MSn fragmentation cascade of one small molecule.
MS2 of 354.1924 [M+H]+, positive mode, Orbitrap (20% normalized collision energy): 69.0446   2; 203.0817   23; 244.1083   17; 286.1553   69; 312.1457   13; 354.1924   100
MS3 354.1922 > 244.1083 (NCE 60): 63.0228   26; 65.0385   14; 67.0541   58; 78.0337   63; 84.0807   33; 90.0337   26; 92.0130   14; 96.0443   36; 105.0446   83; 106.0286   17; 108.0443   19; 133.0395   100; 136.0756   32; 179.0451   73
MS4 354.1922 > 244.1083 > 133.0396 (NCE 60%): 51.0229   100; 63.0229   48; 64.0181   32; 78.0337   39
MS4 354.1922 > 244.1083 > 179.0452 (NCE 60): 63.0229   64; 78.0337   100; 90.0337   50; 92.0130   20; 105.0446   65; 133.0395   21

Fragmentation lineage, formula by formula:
C19H24N5O2+ -(C6H10N2)-> C13H14N3O2+ -(C6H9NO)-> C7H5N2O+
What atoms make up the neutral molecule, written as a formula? C19H23N5O2
Structure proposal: Cc1cc(C(=O)N2CCCC(n3ccnc3)C2)c2c(C(C)C)noc2n1
